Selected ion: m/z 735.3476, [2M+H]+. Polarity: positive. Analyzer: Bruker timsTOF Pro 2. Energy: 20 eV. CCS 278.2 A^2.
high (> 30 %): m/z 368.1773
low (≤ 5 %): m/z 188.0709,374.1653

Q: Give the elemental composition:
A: C21H22FN3O2
Q: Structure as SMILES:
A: O=C(c1ccc(N2CCCC2=O)cc1)N1CCN(c2ccccc2F)CC1
